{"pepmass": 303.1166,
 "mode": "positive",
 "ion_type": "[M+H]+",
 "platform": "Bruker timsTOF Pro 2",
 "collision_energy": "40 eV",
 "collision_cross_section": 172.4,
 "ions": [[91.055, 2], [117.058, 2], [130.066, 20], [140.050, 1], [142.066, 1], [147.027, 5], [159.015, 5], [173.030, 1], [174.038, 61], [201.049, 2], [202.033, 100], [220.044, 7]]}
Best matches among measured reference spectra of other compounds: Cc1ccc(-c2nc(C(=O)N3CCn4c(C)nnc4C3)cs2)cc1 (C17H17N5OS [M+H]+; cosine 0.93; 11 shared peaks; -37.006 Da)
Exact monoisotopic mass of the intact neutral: 302.1089
Predicted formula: C16H18N2O2S
Give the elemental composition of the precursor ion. C16H19N2O2S+
Fragment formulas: 202.033 C11H8NOS+; 174.038 C10H8NS+; 159.015 C9H5NS+
Which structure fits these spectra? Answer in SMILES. Cc1ccc(-c2nc(C(=O)N3CCOC(C)C3)cs2)cc1
